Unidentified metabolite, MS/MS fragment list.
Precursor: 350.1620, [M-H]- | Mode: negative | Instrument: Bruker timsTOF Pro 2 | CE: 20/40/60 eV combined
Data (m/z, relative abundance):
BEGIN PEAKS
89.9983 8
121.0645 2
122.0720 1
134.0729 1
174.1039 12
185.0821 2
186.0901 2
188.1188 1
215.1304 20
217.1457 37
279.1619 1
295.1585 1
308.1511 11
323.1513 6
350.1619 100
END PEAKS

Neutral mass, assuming [M-H]-: 350.1620 + 1.0073 = 351.1693 Da.
36 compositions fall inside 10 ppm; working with C19H21N5O2 (-0.7 ppm; RDBE 12).
Fragment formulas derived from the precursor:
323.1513 C18H19N4O2-, loss of hydrogen cyanide (CHN)
308.1511 C17H18N5O-, loss of C2H2O
217.1457 C12H17N4-, loss of C7H3NO2
215.1304 C12H15N4-, loss of C7H5NO2
174.1039 C10H12N3-, loss of C9H8N2O2
89.9983 C5NO-, loss of C14H20N4O
The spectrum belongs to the C19H21N5O2 compound c1(C2CN(C(=O)c3cc(C#N)oc3C)CC2C2CC2)nc(C2CC2)n[nH]1.
